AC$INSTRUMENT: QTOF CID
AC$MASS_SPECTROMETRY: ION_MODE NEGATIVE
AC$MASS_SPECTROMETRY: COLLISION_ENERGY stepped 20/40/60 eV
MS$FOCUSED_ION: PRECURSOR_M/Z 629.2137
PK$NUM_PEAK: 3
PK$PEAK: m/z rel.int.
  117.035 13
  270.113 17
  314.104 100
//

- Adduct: [2M-H]-
- Exact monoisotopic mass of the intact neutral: 315.1107
- Which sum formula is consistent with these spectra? C17H17NO5
- Assigned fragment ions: 314.104 C17H16NO5-; 270.113 C16H16NO3-; 117.035 C8H5O-
- Sum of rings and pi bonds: 10
- Can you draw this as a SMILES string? c1cccc2occ(C(=O)N3CC4COCCC4(C(=O)O)C3)c12
